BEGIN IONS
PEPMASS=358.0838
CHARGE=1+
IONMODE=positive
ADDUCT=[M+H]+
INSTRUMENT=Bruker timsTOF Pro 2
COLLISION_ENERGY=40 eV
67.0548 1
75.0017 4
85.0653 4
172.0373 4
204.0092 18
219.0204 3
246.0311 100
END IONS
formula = C15H14F3N3O2S
groups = amide; benzene ring; trifluoromethyl
smiles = C(=O)(Nc1nc(-c2cccc(C(F)(F)F)c2)ns1)C1CCOCC1
